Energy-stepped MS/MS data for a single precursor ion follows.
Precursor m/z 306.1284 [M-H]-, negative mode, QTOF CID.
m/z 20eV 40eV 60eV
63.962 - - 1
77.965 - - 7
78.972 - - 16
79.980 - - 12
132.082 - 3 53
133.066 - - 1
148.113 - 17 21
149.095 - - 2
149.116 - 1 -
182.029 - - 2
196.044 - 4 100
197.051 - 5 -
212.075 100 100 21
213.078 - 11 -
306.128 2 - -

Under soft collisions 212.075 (C10H14NO2S-) leads; under hard collisions 196.044 (C9H10NO2S-) leads.
Question: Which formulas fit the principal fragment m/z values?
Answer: 212.075 C10H14NO2S-, 196.044 C9H10NO2S-, 79.980 H2NO2S-, 78.972 HNO2S-
Question: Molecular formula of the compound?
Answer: C15H21N3O2S
Question: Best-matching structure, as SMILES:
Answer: CC(NS(=O)(=O)c1ccc(C(C)(C)C)cc1)c1cc[nH]n1
Question: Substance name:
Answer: 4-tert-butyl-N-[1-(1H-pyrazol-3-yl)ethyl]benzene-1-sulfonamide
